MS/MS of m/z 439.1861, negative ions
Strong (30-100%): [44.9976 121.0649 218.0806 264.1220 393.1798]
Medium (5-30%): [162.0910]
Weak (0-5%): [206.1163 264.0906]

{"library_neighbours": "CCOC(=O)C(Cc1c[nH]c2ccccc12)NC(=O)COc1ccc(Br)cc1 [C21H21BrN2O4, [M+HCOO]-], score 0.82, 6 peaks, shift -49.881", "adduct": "[M+HCOO]-", "candidate_formulas": "C21H28F2N2OS (-2.9 ppm), C23H26N2O4 (-3.5 ppm), C13H30ClF3N6S (-3.6 ppm), C18H29ClF6 (+4.3 ppm); 45 CHNOPSFCl formulas within 5 ppm", "formula": "C23H26N2O4", "fragments": "393.1798 C23H25N2O4-, 264.1220 C14H18NO4-, 218.0806 C12H12NO3-, 162.0910 C10H12NO-, 121.0649 C8H9O-, 44.9976 CHO2-", "smiles": "CCOC(=O)C(Cc1c[nH]c2ccccc12)NC(=O)COc1ccc(CC)cc1", "instrument": "Orbitrap ID-X", "collision_energy": "NCE 20"}
